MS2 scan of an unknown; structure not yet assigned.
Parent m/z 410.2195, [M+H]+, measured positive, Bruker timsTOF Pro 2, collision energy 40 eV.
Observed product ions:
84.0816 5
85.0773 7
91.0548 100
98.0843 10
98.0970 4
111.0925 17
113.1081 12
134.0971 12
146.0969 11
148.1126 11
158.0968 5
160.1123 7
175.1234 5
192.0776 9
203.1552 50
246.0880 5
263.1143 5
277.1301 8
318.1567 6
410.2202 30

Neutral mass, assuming [M+H]+: 410.2195 - 1.0073 = 409.2122 Da.
Q: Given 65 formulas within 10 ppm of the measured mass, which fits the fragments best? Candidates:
C19H28FN5O4 -0.8 ppm, 100%
C22H27N5O3 +2.0 ppm, 100%
C20H29F2N5S +2.6 ppm, 100%
C17H28ClN9O +4.1 ppm, 100%
Rather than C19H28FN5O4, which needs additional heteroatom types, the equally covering C22H27N5O3 is selected (+2.0 ppm, RDBE 12).
Given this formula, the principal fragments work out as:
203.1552 C13H19N2+, loss of C9H9N3O3
148.1126 C10H14N+, loss of C12H14N4O3
146.0969 C10H12N+, loss of C12H16N4O3
134.0971 C9H12N+, loss of C13H16N4O3
113.1081 C6H13N2+, loss of C16H15N3O3
111.0925 C6H11N2+, loss of C16H17N3O3
91.0548 C7H7+, loss of C15H21N5O3; benzyl/tropylium
The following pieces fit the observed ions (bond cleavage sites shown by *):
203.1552 *CN1CCCN(Cc2ccccc2)CC1
91.0548 *Cc1ccccc1
Annotated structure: 5-[2-(4-benzyl-1,4-diazepan-1-yl)acetamido]benzene-1,3-dicarboxamide (C22H27N5O3), c1cccc(CN2CCCN(CC(=O)Nc3cc(C(N)=O)cc(C(N)=O)c3)CC2)c1
